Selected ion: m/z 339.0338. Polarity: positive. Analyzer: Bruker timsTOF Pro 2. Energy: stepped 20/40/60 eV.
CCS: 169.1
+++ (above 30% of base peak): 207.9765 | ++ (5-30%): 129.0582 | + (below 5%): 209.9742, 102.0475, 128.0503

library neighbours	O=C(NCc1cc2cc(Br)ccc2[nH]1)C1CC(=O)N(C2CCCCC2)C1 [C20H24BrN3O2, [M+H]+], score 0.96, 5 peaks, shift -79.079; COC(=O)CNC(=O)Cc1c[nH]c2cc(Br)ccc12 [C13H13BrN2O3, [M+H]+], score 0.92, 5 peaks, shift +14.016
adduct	[M+H]+
neutral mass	338.0266
formula	C14H15BrN2O3
fragments	207.9765 C9H7BrN+, 129.0582 C9H7N+
smiles	CCC(C(=O)O)C(=O)NCc1cc2cc(Br)ccc2[nH]1
